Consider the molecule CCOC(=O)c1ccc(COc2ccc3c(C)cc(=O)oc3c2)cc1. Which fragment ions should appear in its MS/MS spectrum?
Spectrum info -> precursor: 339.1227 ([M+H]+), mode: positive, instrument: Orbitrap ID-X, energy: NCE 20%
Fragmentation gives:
339.1225:122[C20H19O5+] 311.0914:999[C18H15O5+] 265.0859:20[C17H13O3+] 163.0749:71[C10H11O2+] 118.0408:191[C8H6O+]
